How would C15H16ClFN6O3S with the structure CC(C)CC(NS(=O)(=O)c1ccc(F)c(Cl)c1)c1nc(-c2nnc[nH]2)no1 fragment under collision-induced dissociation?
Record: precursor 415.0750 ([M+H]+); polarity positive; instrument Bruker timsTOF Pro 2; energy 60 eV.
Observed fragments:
108.984   5.9 <C6H2Cl+>
110.047   4.1 <C3H4N5+>
128.991   100.0 <C6H3ClF+>
138.042   5.1 <C4H4N5O+>
156.997   31.7
192.953   14.9 <C6H3ClFO2S+>
Collision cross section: 198.8
